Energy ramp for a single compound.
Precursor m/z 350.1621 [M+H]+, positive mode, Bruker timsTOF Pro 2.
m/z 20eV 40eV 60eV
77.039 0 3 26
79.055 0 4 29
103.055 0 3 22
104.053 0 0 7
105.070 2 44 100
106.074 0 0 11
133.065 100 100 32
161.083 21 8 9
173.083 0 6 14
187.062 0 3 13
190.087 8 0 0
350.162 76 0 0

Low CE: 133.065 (C9H9O+) most intense. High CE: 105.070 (C8H9+) most intense.
formula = C19H19N5O2
smiles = Cc1cc(C)cc(C(=O)NCC(=O)Nc2cccc(-n3cnnc3)c2)c1
name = 2-[(3,5-dimethylphenyl)formamido]-N-[3-(4H-1,2,4-triazol-4-yl)phenyl]acetamide
